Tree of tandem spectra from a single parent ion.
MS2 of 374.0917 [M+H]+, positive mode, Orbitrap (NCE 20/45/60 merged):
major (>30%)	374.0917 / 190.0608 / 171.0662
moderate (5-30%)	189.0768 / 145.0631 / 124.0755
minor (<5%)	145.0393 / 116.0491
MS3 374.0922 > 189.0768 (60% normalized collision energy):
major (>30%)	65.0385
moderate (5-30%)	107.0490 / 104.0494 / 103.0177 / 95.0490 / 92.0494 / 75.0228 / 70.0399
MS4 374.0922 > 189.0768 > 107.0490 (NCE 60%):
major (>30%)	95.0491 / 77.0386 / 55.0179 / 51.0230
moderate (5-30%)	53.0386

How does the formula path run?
C16H16N5O4S+ -(C7H7NO3S)-> C9H9N4O+ -(C2H2N4)-> C7H7O+
Question: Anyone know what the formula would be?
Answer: C16H15N5O4S
Question: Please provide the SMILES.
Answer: CCOc1ncccc1S(=O)(=O)NC(=O)c1ccc(-n2cnnc2)cc1
